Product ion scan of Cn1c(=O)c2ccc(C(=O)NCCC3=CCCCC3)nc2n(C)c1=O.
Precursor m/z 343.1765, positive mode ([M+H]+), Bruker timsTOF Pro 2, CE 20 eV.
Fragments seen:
mz	abundance (%)
67.0543	7.7
109.1013	44.9
190.0612	2.1
218.0561	9.1
235.0834	100.0
247.0828	21.2
343.1769	44.9
